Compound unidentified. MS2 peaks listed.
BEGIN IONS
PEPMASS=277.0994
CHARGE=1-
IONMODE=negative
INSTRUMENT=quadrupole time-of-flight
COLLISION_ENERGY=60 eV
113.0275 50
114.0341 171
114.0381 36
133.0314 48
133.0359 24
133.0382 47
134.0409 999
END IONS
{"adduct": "[M-H]-", "fragments": "113.0275 C8H3N-", "formula": "C14H15FN2O3", "rdbe": "8", "groups": "amide, alcohol, benzene ring, indole, morpholine, aryl fluoride", "smiles": "O=C(c1cc2cc(F)ccc2[nH]1)N1CCOC(CO)C1", "name": "[4-(5-fluoro-1H-indole-2-carbonyl)morpholin-2-yl]methanol"}
